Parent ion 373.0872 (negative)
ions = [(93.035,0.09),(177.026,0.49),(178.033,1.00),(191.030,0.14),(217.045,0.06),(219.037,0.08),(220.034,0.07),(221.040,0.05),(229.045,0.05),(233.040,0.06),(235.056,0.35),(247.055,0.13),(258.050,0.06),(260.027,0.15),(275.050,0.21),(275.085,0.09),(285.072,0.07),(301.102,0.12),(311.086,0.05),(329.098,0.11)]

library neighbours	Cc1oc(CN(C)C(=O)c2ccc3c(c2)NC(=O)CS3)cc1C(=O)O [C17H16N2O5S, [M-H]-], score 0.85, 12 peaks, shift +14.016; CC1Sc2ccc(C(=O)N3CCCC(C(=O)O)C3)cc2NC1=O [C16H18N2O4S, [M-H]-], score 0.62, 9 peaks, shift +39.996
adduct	[M-H]-
formula	C18H18N2O5S
rdbe	11
smiles	Cc1oc(CN(C)C(=O)c2ccc3c(c2)NC(=O)C(C)S3)cc1C(=O)O
instrument	Bruker timsTOF Pro 2
collision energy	40 eV
ccs	186.4
